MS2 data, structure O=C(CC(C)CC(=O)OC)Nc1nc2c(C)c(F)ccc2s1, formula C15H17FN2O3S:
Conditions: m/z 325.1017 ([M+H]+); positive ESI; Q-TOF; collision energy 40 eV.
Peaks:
209.0194[4];185.0353[6];183.0396[100];143.0713[3];141.0178[2];115.0762[28];83.0497[5];73.0652[28]
CCS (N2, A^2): 171.0
